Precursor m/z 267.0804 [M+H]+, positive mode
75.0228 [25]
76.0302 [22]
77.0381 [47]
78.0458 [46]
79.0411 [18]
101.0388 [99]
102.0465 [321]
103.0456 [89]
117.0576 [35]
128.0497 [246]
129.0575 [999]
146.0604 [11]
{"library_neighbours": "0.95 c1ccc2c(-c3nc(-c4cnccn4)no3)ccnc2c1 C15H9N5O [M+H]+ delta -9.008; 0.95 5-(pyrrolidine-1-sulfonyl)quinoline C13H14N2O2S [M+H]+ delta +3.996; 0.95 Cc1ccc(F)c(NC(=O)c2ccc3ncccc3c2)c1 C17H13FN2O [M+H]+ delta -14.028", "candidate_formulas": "C12H14N2O3S (+2.3 ppm), C9H12F6O2 (-3.9 ppm), C8H13F2N4O2P (-4.9 ppm), C13H7FN6 (+5.6 ppm); 32 CHNOPSFCl formulas within 10 ppm", "formula": "C12H14N2O3S", "fragments": "129.0575 C9H7N+; 128.0497 C9H6N+; 77.0381 C6H5+", "diagnostic_ions": "77.0381 = phenyl", "smiles": "CC(O)CNS(=O)(=O)c1cccc2ccncc12", "instrument": "Bruker timsTOF Pro 2", "collision_energy": "60 eV", "ccs": "158.7"}
